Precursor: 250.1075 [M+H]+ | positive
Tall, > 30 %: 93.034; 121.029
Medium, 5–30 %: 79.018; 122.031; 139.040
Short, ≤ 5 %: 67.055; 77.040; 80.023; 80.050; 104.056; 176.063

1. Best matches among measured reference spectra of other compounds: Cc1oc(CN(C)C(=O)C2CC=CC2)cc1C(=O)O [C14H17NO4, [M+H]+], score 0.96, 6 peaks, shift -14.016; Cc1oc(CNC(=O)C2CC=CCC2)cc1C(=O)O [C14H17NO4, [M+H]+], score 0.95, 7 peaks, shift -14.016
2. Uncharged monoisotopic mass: 249.1001
3. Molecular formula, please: C13H15NO4
4. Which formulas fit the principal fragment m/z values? 121.029 C7H5O2+, 93.034 C6H5O+, 79.018 C5H3O+
5. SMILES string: Cc1oc(CNC(=O)C2CC=CC2)cc1C(=O)O
6. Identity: 5-{[(cyclopent-3-en-1-yl)formamido]methyl}-2-methylfuran-3-carboxylic acid
7. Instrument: Bruker timsTOF Pro 2
8. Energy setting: 60 eV
9. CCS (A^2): 160.9
